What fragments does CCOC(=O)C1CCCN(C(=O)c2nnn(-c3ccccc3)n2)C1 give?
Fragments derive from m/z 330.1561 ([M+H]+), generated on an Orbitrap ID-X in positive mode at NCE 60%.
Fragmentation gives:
Mass I assignment
55.0540 0.03 C4H7+
56.0492 0.19 C3H6N+
65.0383 0.05 C5H5+
67.0539 0.05 C5H7+
82.0648 0.03 C5H8N+
84.0805 1.00 C5H10N+
92.0492 0.12 C6H6N+
95.0489 0.04 C6H7O+
110.0597 0.02 C6H8NO+
112.0754 0.03 C6H10NO+
112.1119 0.13 C7H14N+
117.0445 0.03
128.0704 0.43 C6H10NO2+
152.0705 0.02 C8H10NO2+
156.1019 0.10 C8H14NO2+
